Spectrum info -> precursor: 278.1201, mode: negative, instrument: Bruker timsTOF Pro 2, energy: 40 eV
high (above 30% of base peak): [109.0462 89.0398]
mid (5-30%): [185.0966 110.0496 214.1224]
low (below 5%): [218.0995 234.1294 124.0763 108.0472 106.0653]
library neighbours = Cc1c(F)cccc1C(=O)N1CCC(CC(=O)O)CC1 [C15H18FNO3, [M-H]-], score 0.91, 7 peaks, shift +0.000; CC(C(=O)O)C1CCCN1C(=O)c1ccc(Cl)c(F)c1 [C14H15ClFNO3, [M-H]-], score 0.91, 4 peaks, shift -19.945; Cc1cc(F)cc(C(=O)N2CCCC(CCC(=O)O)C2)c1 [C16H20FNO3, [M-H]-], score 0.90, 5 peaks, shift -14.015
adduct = [M-H]-
candidate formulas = C15H18FNO3 (+1.1 ppm), C13H20F3NS (+1.9 ppm), C12H19F2NO4 (-3.0 ppm), C10H21N3O4S (+7.5 ppm), C13H18ClN5 (+8.3 ppm); 18 CHNOPSFCl formulas within 10 ppm
formula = C15H18FNO3
fragments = 218.0995 C13H13FNO-; 214.1224 C14H16NO-; 185.0966 C13H13O-; 109.0462 C7H6F-; 89.0398 C7H5-
rdbe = 7
smiles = Cc1c(F)cccc1C(=O)N1CCC(C(=O)O)C(C)C1
